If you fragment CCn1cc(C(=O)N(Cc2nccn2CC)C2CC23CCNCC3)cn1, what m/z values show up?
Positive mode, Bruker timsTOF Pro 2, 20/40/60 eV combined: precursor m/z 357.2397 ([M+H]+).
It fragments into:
81.0454 18
95.0247 54
109.0766 83
123.0557 80
248.1514 4
261.1712 14
357.2404 100
